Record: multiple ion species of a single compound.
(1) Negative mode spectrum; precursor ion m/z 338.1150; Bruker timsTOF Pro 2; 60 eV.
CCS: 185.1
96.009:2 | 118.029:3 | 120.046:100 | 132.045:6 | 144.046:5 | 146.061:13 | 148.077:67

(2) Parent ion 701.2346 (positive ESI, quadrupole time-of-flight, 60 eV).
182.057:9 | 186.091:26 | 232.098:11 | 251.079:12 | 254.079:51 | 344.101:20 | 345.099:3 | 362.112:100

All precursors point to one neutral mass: 339.1223 from 338.1150 as [M-H]-; 339.1227 from 701.2346 as [2M+Na]+.
{"formula": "C18H17N3O4", "fragments": "from the [M-H]- precursor, 148.077 C9H10NO-, 146.061 C9H8NO-, 144.046 C9H6NO-, 132.045 C8H6NO-, 120.046 C7H6NO-", "smiles": "O=C(CCc1nc(-c2ccoc2)no1)N1CCCc2cccc(O)c21"}
